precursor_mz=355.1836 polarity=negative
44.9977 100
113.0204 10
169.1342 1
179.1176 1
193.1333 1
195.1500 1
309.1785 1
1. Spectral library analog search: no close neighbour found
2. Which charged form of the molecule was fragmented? [M+HCOO]-
3. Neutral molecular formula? C17H24F2N2O
4. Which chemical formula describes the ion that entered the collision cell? C18H25F2N2O3-
5. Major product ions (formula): 113.0204 C6H3F2-
6. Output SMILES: CC(NC(=O)C(N)CC1CCCCC1)c1ccc(F)c(F)c1
7. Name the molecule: 2-amino-3-cyclohexyl-N-[1-(3,4-difluorophenyl)ethyl]propanamide
8. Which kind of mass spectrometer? Orbitrap ID-X
9. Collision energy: NCE 60
